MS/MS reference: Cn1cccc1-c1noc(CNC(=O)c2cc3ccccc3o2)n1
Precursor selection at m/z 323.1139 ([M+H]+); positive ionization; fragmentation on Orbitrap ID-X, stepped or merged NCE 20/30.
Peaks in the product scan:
ABUNDANT (over 30%) at m/z 174.0549, 145.0281, 122.0710.
LESS ABUNDANT (5 to 30%) at m/z 202.0498, 81.0569.
LOW ABUNDANCE (up to 5%) at m/z 323.1136.
